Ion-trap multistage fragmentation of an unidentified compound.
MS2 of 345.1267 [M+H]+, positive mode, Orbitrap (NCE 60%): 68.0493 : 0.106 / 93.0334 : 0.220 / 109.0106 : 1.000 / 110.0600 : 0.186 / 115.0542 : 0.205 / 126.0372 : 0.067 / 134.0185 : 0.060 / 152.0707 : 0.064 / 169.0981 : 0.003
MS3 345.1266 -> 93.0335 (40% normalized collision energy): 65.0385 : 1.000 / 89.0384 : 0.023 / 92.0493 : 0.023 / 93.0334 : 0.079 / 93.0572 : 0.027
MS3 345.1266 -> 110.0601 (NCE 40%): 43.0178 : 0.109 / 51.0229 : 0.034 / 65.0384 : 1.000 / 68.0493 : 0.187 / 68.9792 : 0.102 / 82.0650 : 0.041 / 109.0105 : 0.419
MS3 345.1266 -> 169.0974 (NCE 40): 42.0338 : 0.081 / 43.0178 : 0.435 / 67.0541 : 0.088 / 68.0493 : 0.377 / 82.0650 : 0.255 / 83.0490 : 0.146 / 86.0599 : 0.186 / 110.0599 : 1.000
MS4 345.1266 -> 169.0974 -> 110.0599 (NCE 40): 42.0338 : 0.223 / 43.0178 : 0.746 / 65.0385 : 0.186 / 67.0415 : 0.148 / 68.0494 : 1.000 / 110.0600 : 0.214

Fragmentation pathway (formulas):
C18H21N2O3S+ -(C12H16N2O2S)-> C6H5O+
C18H21N2O3S+ -(C12H13NO2S)-> C6H8NO+
C18H21N2O3S+ -(C10H8OS)-> C8H13N2O2+ -(C2H5NO)-> C6H8NO+
Q: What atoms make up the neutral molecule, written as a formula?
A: C18H20N2O3S
Q: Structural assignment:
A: Cc1noc(C)c1CCC(=O)NCC(c1ccsc1)c1ccco1
